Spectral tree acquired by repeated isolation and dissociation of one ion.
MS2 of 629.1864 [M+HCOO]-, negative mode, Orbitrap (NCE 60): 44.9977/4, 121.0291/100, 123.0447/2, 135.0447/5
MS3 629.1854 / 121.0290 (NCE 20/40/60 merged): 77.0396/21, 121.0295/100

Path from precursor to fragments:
C31H33O14-, minus C24H28O12 gives C7H5O2-
Formula: C30H32O12
Class: Terpene glycosides
Np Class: Terpenoids / Monoterpenoids
Name: Benzoylpaeoniflorin
Smiles: CC12CC3(O)OC(O1)C1(COC(=O)c4ccccc4)C3CC21OC1OC(COC(=O)c2ccccc2)C(O)C(O)C1O
Reported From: Paeonia lactiflora, Paeonia emodi and others
